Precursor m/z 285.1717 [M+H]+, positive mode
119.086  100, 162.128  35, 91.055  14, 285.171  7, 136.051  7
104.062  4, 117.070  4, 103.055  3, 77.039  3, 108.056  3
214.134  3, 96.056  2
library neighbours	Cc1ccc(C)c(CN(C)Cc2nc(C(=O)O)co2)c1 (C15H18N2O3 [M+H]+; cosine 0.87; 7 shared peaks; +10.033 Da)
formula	C16H20N4O
groups	amide; tertiary amine; benzene ring
smiles	CN(CC(=O)Nc1cccnn1)Cc1cc(C)cc(C)c1
name	2-{[(3,5-dimethylphenyl)methyl](methyl)amino}-N-(pyridazin-3-yl)acetamide
instrument	Bruker timsTOF Pro 2
collision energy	20/40/60 eV combined
ccs	171.5
